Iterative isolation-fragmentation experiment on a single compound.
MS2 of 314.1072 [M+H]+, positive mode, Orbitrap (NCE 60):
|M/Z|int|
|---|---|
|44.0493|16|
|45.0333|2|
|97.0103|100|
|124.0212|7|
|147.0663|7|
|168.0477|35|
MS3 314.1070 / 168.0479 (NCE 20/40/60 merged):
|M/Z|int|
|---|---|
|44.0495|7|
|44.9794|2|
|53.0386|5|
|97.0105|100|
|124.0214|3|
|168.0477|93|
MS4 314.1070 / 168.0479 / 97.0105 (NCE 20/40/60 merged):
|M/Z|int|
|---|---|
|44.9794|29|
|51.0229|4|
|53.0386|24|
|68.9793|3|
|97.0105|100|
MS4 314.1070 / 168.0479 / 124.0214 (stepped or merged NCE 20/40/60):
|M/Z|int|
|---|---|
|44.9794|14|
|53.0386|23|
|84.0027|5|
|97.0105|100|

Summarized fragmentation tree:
C15H16N5OS+, minus C7H6N4 gives C8H10NOS+, minus C3H5NO gives C5H5S+
C15H16N5OS+, minus C7H6N4 gives C8H10NOS+, minus C2H4O gives C6H6NS+
1. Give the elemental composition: C15H15N5OS
2. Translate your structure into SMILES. O=C(Cc1ccsc1)NCCn1ccc(-c2cnccn2)n1
